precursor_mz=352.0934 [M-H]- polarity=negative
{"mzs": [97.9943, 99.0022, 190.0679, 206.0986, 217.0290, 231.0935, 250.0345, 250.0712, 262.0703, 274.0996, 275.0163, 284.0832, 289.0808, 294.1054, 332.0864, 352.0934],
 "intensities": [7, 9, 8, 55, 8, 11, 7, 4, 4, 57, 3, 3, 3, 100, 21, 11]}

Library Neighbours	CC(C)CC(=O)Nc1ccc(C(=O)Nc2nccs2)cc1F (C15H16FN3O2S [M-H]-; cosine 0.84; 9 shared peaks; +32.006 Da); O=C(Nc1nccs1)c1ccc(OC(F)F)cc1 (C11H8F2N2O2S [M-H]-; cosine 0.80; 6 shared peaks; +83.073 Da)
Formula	C16H17F2N3O2S
Fragments	332.0864 C16H15FN3O2S-, 231.0935 C13H12FN2O-, 206.0986 C12H13FNO-
Neutral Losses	FH (hydrogen fluoride) to 332.0864
Groups	amide; benzene ring; thiazole; aryl fluoride
Smiles	CC(C)(C)CC(=O)Nc1c(F)cc(C(=O)Nc2nccs2)cc1F
Instrument	Bruker timsTOF Pro 2
Collision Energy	40 eV
Ccs	185.3
